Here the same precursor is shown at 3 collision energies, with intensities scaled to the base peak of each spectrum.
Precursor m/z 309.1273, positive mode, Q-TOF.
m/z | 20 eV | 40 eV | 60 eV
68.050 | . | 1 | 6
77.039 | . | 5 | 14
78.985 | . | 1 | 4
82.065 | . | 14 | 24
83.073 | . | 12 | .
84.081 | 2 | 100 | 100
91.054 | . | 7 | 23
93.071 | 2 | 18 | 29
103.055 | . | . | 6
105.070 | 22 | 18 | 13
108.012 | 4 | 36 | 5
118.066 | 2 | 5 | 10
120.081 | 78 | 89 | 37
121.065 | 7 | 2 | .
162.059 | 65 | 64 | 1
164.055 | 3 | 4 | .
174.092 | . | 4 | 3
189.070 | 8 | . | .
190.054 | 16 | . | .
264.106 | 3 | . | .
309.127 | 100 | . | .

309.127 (C15H21N2O3S+) rules the low-energy spectrum, and 84.081 (C5H10N+) rules the high-energy one.
Which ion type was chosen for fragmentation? [M+H-CH3OH]+
Which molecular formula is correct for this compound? C16H24N2O4S
Proposed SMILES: COCc1ccccc1CNC(=O)C1CCN(S(C)(=O)=O)CC1
